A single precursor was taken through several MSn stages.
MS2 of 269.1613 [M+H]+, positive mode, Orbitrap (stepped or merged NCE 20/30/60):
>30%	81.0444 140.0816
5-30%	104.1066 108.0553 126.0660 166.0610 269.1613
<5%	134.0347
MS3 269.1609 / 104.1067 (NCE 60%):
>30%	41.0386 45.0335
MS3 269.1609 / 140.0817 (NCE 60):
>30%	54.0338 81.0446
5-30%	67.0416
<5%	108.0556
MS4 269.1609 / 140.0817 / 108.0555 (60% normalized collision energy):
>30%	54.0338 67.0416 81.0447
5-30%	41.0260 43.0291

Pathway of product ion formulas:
C12H21N4O3+, minus C7H7N3O2 gives C5H14NO+
C12H21N4O3+, minus C6H11NO2 gives C6H10N3O+, minus CH4O gives C5H6N3+
What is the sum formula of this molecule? C12H20N4O3. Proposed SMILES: COCc1ccnc(NC(=O)NC(CO)C(C)C)n1.
